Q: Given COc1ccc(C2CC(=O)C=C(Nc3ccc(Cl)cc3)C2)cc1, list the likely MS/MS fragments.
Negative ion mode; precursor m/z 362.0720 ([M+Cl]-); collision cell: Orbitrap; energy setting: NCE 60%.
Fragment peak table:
282.0681 82
310.0631 100
311.0722 13
326.0944 31
